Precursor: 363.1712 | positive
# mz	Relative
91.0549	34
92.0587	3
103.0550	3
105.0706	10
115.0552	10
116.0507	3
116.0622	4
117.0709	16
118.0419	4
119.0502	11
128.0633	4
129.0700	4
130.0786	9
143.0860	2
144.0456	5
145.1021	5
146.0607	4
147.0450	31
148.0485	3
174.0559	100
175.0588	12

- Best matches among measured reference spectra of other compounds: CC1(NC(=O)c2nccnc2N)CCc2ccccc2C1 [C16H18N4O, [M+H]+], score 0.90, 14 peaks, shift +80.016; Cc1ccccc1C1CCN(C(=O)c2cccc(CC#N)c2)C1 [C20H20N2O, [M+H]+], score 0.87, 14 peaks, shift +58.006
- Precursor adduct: [M+H]+
- Best-fit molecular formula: C22H22N2O3
- Fragment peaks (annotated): 174.0559 C10H8NO2+; 147.0450 C9H7O2+; 119.0502 C8H7O+; 117.0709 C9H9+; 91.0549 C7H7+
- What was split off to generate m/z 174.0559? C12H15NO
- What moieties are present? amide; imide; benzene ring; pyrrolidine
- Top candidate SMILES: Cc1ccc2c(c1)C(=O)N(CC(=O)N1CCC(c3ccccc3)C1C)C2=O
- Instrument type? Bruker timsTOF Pro 2
- Collision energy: 60 eV
- CCS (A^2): 188.5
